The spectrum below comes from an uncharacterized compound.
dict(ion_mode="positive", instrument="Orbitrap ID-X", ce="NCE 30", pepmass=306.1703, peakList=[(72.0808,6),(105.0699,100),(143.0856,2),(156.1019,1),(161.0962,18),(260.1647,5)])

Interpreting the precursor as [M+H]+ gives M = 306.1703 - 1.0073, i.e. 305.1630 Da.
8 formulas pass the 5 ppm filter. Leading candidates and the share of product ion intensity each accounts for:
C17H23NO4 +1.0 ppm, 100%
C10H23N7O2S -1.2 ppm, 85%
C15H25F2NOS +1.7 ppm, 80%
C18H19N5 -3.3 ppm, 82%
C11H24N5O3P +4.4 ppm, 85%
m/z 161.0962 cannot arise from C10H23N7O2S, but from C17H23NO4 it is readily C11H13O+.
Final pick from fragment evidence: C17H23NO4, at +1.0 ppm, RDBE 7.
Interpretation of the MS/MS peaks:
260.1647 C16H22NO2+, loss of formic acid (or H2O + CO) (CH2O2)
161.0962 C11H13O+, loss of C6H11NO3
105.0699 C8H9+, loss of C9H15NO4
72.0808 C4H10N+, loss of C13H14O4
The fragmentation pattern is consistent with CCCN(Cc1ccc(C)cc1)C(=O)C1CCC(C(=O)O)O1, formula C17H23NO4.
